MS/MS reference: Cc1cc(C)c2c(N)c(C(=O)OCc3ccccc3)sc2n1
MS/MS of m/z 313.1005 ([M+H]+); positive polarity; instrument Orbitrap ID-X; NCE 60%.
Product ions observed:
205.0431 27
178.0559 64
177.0481 100
151.0450 7
150.0371 26
145.0759 15
133.0759 9
91.0540 97
